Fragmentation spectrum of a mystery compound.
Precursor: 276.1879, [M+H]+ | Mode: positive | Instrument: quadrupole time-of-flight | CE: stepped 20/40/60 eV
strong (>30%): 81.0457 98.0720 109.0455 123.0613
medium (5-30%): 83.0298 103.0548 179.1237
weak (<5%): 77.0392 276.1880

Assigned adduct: [M+H]+. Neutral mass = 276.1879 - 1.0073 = 275.1806 Da.
Exam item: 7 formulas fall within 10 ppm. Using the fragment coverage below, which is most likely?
C13H23F2N3O -1.1 ppm, 41%
C16H22FN3 +3.1 ppm, 100%
C8H21N9O2 -4.4 ppm, 41%
C6H20F3N9 +4.5 ppm, 53%
No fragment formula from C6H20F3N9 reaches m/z 179.1237, yet C16H22FN3 explains it as C12H16F+.
Taking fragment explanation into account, C16H22FN3 ranks highest (+3.1 ppm; RDBE 7).
Here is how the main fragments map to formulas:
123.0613 C8H8F+, loss of C8H15N3
109.0455 C7H6F+, loss of C9H17N3; fluorobenzyl
103.0548 C8H7+, loss of C8H16FN3
98.0720 C4H8N3+, loss of C12H15F
81.0457 C4H5N2+, loss of C12H18FN
Match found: C16H22FN3 / CC(C)(C)CC(NCc1ncc[nH]1)c1ccc(F)cc1
